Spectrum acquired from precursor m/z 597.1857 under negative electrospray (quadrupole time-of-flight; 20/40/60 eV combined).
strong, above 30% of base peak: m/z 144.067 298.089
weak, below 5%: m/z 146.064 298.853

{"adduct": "[2M-H]-", "neutral_mass": "299.0969", "formula": "C14H15F2NO4", "fragments": "144.067 C6H10NO3-", "groups": "carboxylic acid, amide, benzene ring, morpholine, aryl fluoride", "name": "2-{4-[2-(2,3-difluorophenyl)acetyl]morpholin-3-yl}acetic acid", "smiles": "N1(C(=O)Cc2cccc(F)c2F)CCOCC1CC(=O)O"}
